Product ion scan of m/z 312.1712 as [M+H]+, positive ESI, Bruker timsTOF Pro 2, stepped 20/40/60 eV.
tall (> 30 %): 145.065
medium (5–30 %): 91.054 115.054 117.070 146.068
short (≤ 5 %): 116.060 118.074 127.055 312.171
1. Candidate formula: C18H21N3O2
2. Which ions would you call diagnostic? 91.054 = benzyl/tropylium
3. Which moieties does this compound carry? methoxy, tertiary amine, benzene ring, pyrrolidine, imidazole
4. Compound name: 2-[(2S,4R)-1-[(2H-chromen-3-yl)methyl]-4-methoxypyrrolidin-2-yl]-1H-imidazole
5. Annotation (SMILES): COC1CC(c2ncc[nH]2)N(CC2=Cc3ccccc3OC2)C1
